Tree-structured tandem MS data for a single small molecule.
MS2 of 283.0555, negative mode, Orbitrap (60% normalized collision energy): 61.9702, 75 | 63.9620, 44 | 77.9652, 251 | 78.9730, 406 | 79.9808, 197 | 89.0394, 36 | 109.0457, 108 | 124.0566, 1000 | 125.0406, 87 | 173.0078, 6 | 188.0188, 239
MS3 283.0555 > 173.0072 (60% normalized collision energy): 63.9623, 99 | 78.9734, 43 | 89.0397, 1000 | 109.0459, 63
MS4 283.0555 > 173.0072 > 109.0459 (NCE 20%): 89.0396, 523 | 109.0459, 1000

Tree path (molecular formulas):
C12H12FN2O3S- -(C5H6N2O)-> C7H6FO2S- -(O2S)-> C7H6F-
Adduct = [M-H]-
Formula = C12H13FN2O3S
Smiles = o1cc(CCNS(=O)(=O)c2cccc(F)c2C)cn1
